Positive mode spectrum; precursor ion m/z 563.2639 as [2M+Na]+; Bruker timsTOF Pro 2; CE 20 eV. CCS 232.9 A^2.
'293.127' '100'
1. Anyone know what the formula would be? C16H18N2O2
2. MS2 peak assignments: 293.127 C16H18N2NaO2+
